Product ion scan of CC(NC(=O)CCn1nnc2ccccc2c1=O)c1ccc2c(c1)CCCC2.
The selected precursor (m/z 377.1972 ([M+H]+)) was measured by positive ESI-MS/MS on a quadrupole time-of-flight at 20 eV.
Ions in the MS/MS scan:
117.0701:3 C9H9+
159.1173:100 C12H15+
162.0554:8
191.0821:9
Ion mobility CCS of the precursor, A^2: 195.5
